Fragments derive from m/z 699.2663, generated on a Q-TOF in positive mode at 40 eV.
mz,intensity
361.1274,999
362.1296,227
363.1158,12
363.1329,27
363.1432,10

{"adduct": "[2M+Na]+", "formula": "C18H18N4O3", "precursor_ion": "C36H36N8NaO6+", "fragments": "361.1274 C18H18N4NaO3+"}
